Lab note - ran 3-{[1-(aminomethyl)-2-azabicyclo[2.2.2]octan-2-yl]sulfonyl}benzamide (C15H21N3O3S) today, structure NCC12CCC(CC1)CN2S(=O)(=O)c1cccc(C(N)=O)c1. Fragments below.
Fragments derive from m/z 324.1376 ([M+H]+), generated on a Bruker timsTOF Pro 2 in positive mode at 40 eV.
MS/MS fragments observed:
Major [over 30%]: 120.0449, 124.1126, 184.0066 | Moderate [5 to 30%]: 79.0547, 91.0549, 92.0496, 103.0180, 105.0703, 107.0859, 213.0325 | Minor [up to 5%]: 95.0860, 166.9796
Ion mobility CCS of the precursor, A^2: 172.1
